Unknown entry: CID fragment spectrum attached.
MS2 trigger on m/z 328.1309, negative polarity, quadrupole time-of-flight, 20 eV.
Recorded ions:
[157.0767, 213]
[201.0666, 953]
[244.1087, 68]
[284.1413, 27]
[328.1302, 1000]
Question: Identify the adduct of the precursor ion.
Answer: [M-H]-
Question: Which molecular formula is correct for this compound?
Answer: C17H19N3O4
Question: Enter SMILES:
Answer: Cc1nn(-c2ccccc2)cc1C(=O)N1CCOC(CC(=O)O)C1
